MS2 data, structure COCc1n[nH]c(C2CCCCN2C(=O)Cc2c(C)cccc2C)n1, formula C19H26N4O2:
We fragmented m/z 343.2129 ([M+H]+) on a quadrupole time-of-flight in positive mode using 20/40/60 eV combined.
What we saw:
major at m/z 84.081 [C5H10N+]	119.086 [C9H11+]	197.141 [C9H17N4O+]	343.214 [C19H27N4O2+].
moderate at m/z 82.040 [C3H4N3+]	91.055 [C7H7+]	114.067 [C4H8N3O+].
minor at m/z 117.071 [C9H9+]	148.088 [C8H10N3+].
Collision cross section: 183.6
